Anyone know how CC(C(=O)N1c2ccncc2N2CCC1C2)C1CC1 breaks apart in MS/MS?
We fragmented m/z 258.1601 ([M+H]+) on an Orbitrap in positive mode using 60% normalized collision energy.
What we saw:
# S (> 30 %)
162.1025 [C9H12N3+] 133.0633 [C7H7N3+]
# M (5–30 %)
69.0696 [C5H9+] 55.0540 [C4H7+] 41.0384 [C3H5+] 91.0539
# W (≤ 5 %)
134.0711 [C7H8N3+]
